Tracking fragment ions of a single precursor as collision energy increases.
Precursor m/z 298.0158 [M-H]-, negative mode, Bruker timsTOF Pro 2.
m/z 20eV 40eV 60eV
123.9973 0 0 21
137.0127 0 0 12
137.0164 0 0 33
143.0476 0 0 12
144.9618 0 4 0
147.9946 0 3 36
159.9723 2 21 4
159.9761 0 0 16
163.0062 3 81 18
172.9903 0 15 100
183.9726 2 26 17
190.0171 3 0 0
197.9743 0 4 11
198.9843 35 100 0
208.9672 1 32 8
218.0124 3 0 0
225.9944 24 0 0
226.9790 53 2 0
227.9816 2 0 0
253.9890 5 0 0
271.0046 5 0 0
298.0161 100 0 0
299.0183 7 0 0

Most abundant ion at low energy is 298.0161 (C12H10Cl2N3O2-); at high energy it is 172.9903 (C9H2ClN2-).
MolecularFormula:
C12H11Cl2N3O2
Proposed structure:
CC(O)C(=O)Nc1cnn(-c2ccc(Cl)cc2Cl)c1
Library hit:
N-[1-(2,4-dichlorophenyl)-1H-pyrazol-4-yl]-2-hydroxypropanamide
